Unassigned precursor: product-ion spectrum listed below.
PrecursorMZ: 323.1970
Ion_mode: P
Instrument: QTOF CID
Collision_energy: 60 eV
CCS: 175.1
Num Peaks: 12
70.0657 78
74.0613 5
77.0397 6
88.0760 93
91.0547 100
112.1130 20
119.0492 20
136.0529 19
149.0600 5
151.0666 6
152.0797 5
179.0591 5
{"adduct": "[M+H]+", "formula": "C17H26N2O4", "smiles": "COc1cc(CCNC(=O)N2CCC(C)OC(C)C2)ccc1O", "name": "rac-(2R,7S)-N-[2-(4-hydroxy-3-methoxyphenyl)ethyl]-2,7-dimethyl-1,4-oxazepane-4-carboxamide"}
